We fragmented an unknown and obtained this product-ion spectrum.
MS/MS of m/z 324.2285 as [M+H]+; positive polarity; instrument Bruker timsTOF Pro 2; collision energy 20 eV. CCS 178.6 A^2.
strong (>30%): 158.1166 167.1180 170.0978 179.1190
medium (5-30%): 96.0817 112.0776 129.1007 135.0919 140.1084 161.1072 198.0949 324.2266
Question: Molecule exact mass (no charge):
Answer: 323.2209
Question: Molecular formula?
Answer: C17H29N3O3
Question: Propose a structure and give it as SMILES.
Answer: CCOC1CC(O)(CNCC2CCCOC2c2cnn(C)c2)C1
